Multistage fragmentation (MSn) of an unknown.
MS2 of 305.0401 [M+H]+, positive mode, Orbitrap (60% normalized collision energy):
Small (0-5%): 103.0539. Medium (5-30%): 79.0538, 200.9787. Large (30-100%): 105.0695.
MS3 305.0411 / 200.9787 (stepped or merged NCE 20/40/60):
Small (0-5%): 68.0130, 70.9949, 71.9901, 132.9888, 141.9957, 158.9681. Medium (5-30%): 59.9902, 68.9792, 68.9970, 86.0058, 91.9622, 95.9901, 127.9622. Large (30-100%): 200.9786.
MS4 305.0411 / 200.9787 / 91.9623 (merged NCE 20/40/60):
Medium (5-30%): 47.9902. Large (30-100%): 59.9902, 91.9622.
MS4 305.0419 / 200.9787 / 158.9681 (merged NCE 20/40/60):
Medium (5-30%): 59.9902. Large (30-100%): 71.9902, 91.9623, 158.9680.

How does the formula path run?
C14H13N2O2S2+, minus C8H8 gives C6H5N2O2S2+, minus C2H2O gives C4H3N2OS2+
1. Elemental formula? C14H12N2O2S2
2. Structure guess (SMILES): Cc1ccc(CSc2nc3[nH]c(O)cc(=O)c3s2)cc1
